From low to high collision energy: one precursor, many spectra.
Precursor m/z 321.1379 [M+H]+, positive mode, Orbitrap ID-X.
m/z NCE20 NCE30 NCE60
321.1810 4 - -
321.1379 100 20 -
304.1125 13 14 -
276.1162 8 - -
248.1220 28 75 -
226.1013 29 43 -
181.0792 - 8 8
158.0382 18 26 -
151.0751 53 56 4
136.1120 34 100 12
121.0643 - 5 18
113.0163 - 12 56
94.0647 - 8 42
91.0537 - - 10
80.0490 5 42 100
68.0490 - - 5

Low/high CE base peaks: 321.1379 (C15H21N4O2S+) / 80.0490 (C5H6N+).
What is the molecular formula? C15H20N4O2S. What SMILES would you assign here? CC(C)CC(C(=O)Nc1nc(CC(N)=O)cs1)n1cccc1.
